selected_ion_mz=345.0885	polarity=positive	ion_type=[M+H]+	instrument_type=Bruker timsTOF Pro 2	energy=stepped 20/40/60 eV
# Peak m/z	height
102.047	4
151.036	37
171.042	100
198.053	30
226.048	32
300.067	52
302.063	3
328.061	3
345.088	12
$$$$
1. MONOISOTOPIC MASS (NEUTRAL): 344.0806
2. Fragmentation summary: 300.067 C14H13F3NOS+, 226.048 C11H7F3NO+, 198.053 C10H7F3N+
3. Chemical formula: C15H15F3N2O2S
4. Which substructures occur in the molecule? amide, thioether, benzene ring, trifluoromethyl
5. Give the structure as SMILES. CCC(SCc1coc(-c2ccc(C(F)(F)F)cc2)n1)C(N)=O
